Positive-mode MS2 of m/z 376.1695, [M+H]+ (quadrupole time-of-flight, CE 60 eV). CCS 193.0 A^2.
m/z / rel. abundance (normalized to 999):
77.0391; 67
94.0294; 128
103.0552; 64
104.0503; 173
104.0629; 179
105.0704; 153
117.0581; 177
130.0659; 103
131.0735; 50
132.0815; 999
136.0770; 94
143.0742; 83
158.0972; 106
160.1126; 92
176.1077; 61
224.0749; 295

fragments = 224.0749 C11H14NO2S+; 132.0815 C9H10N+; 104.0629 C8H8+
formula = C19H25N3O3S
smiles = CC(NC(=O)c1cccn1C(C)C)c1ccc(N2CCCS2(=O)=O)cc1
